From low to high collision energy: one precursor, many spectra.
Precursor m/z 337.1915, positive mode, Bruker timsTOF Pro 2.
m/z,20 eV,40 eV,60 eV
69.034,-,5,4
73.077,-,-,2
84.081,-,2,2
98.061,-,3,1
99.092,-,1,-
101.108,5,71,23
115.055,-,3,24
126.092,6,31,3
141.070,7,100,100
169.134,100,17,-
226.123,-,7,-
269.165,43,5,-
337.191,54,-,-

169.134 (C9H17N2O+) is most intense at low collision energy but is overtaken by 141.070 (C11H9+) at high collision energy.
Question: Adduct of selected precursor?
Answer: [M+H]+
Question: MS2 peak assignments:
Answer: 269.165 C17H21N2O+, 169.134 C9H17N2O+, 141.070 C11H9+, 126.092 C7H12NO+, 101.108 C5H13N2+
Question: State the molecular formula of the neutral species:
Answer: C21H24N2O2
Question: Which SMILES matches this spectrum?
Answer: O=C(Cc1cccc2ccccc12)N1CCCN(C(=O)C2CC2)CC1
